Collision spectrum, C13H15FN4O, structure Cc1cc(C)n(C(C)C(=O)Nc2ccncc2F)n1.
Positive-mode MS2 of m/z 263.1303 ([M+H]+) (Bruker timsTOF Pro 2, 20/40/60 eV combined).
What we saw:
- s (over 30%): 123.0923
- m (5 to 30%): 263.1309	139.0671	113.0516
- w (up to 5%): 97.0768	243.1246	82.0658	80.0503	112.0563
